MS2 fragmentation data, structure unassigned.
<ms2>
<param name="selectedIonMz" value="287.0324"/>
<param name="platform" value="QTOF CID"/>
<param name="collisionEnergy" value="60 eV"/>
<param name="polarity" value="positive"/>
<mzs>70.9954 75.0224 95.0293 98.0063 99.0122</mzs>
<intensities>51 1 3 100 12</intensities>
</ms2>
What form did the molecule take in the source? [M+H]+
What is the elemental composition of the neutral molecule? C11H11FN2O2S2
Structure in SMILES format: CN(Cc1cscn1)S(=O)(=O)c1ccc(F)cc1
